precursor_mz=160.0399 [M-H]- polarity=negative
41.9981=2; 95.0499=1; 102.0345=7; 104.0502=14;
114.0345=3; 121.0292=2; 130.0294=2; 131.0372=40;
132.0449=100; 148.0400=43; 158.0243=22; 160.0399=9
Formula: C9H7NO2
Fragments: 132.0449 C8H6NO-, 131.0372 C8H5NO-, 104.0502 C7H6N-, 102.0345 C7H4N-
Smiles: Oc1cccc2[nH]cc(C=O)c12
Name: 4-hydroxy-1H-indole-3-carbaldehyde
Reported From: Arabidopsis thaliana
Instrument: Orbitrap ID-X
Collision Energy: NCE 45
